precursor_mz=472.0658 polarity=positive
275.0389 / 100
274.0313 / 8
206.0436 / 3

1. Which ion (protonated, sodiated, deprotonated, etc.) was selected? [M+H]+
2. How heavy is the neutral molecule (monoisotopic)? 471.0586
3. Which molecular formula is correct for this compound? C21H17F4NO3S2
4. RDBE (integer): 12
5. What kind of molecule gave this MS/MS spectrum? Phenoxyacetic acid derivatives
6. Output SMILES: Cc1cc(SCc2sc(-c3ccc(C(F)(F)F)c(F)c3)nc2C)ccc1OCC(=O)O
7. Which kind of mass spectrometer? Orbitrap ID-X
8. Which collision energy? NCE 45
